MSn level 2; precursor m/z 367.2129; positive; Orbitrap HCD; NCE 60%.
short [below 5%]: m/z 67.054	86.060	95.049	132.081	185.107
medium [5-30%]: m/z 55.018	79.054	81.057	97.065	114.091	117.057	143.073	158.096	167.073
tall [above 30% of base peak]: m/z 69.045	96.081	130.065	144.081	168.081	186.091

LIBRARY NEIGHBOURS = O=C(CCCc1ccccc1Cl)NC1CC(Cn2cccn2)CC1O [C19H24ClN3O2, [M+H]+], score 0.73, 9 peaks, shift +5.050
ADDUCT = [M+H]+
FORMULA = C21H26N4O2
PRECURSOR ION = C21H27N4O2+
FRAGMENTS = 186.091 C12H12NO+; 168.081 C12H10N+; 130.065 C9H8N+; 96.081 C6H10N+; 69.045 C3H5N2+
SMILES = O=C(CCCc1c[nH]c2ccccc12)NC1CC(Cn2ccnc2)CC1O
